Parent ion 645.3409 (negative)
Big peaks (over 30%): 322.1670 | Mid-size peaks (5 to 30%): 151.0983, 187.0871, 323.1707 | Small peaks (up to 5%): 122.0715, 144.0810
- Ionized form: [2M-H]-
- Give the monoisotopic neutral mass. 323.1746
- What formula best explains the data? C18H21N5O
- Looking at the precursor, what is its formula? C36H41N10O2-
- Which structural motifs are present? amide, benzene ring, indole, piperidine
- Structure, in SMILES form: Cc1ccc2[nH]c(C(=O)N3CCC(c4nnc[nH]4)CC3)cc2c1C
- MS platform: Bruker timsTOF Pro 2
- Energy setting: 60 eV
- CCS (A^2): 257.2
